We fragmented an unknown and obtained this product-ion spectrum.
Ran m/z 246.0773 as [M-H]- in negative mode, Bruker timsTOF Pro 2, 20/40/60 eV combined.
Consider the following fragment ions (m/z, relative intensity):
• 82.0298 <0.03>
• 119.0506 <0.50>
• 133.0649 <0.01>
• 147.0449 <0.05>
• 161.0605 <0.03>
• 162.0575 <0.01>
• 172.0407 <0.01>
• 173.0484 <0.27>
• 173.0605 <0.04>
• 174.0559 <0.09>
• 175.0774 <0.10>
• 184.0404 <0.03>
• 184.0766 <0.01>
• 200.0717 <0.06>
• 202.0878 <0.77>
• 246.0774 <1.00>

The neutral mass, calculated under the [M-H]- assumption, is 246.0773 + 1.0073 = 247.0846 Da.
Against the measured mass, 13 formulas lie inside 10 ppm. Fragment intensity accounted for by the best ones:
C13H13NO4 +0.5 ppm, 99%
C5H15ClFN5O3 -0.7 ppm, 76%
C8H14ClN5O2 +3.9 ppm, 95%
C7H14N5O3P +4.7 ppm, 95%
Alternative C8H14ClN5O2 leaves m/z 184.0766 unexplained; C13H13NO4 annotates it as C12H10NO-.
Consensus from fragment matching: C13H13NO4 (+0.5 ppm error, RDBE 8).
Fragment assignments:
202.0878 C12H12NO2-, loss of carbon dioxide (CO2)
200.0717 C12H10NO2-, loss of formic acid (or H2O + CO) (CH2O2)
174.0559 C10H8NO2-, loss of C3H4O2
173.0484 C10H7NO2-, loss of C3H5O2
119.0506 C8H7O-, loss of C5H5NO3
For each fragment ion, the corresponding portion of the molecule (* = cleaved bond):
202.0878 *C1(NC(=O)c2ccc3c(c2)CCO3)CC1
200.0717 *C1(NC(=O)c2ccc3c(c2)CCO3)CC1
119.0506 *c1ccc2c(c1)CCO2
Compound: O=C(NC1(C(=O)O)CC1)c1ccc2c(c1)CCO2; Formula: C13H13NO4
